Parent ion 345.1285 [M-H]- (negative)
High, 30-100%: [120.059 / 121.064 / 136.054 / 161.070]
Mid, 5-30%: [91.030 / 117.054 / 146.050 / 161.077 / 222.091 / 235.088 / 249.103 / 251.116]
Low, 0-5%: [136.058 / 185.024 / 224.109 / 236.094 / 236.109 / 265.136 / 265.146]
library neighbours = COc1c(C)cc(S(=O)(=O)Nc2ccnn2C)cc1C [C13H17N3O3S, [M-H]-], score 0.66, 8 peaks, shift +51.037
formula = C18H22N2O3S
fragments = 120.059 C8H8O-
rdbe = 9
smiles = Cc1cc(S(=O)(=O)Nc2cccc3c2CN(C)C3)cc(C)c1OC
name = 4-methoxy-3,5-dimethyl-N-(2-methyl-2,3-dihydro-1H-isoindol-4-yl)benzene-1-sulfonamide
instrument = Bruker timsTOF Pro 2
collision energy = 60 eV
ccs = 185.1
